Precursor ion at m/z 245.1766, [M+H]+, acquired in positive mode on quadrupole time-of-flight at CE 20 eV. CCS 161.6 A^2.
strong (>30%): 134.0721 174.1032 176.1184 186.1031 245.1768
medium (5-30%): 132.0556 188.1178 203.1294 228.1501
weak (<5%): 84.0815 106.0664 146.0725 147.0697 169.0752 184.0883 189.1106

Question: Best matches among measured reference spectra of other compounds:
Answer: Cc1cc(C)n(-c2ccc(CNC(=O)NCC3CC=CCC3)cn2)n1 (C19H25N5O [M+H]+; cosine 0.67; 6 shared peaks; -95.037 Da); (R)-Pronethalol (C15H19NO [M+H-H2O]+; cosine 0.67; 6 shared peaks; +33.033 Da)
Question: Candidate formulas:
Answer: C14H20N4 (+2.2 ppm), C11H21FN4O (-2.5 ppm), C13H25ClN2 (-5.3 ppm), C13H24O4 (+7.6 ppm)
Question: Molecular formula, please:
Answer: C14H20N4
Question: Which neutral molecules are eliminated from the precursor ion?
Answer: C3H6 (propene) to 203.1294
Question: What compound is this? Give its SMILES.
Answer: C=C(C)CNCc1cnc2c(cnn2C(C)C)c1
